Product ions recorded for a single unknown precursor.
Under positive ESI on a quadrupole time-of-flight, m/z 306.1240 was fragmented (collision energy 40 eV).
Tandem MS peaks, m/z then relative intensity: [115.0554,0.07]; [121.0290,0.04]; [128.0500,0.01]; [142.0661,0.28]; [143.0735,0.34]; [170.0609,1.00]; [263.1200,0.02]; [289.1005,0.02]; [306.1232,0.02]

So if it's [M+H]+, the molecule itself is 306.1240 - 1.0073 = 305.1167 Da.
Elemental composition C18H15N3O2 (+1.0 ppm, RDBE 13), picked from 38 formulas within 10 ppm.
Observed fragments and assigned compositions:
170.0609 C11H8NO+, loss of C7H8N2O
143.0735 C10H9N+, loss of C8H7N2O2
142.0661 C10H8N+, loss of C8H8N2O2
Suggested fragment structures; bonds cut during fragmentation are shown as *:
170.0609 *C(=O)c1ccc2nc(C)ccc2c1
143.0735 *c1ccc2nc(C)ccc2c1
142.0661 *c1ccc2nc(C)ccc2c1
Structure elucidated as Cc1ccc2cc(C(=O)Nc3ccc(C(N)=O)cc3)ccc2n1; its formula is C18H15N3O2.
